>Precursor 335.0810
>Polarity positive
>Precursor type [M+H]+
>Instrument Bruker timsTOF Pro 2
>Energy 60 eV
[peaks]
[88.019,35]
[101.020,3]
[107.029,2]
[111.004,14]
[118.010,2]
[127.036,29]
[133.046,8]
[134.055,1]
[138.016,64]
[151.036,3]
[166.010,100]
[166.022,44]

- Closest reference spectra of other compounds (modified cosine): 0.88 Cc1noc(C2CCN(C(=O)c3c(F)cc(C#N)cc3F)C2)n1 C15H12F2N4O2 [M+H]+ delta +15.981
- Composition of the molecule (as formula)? C17H10F4N2O
- Which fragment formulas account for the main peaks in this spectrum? 166.010 C8H2F2NO+, 111.004 C6HF2+
- Which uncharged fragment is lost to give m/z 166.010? C9H9F2N
- Which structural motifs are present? amide; nitrile; benzene ring; aryl fluoride
- What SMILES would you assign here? N#Cc1cc(F)c(C(=O)NC2CC2c2c(F)cccc2F)c(F)c1
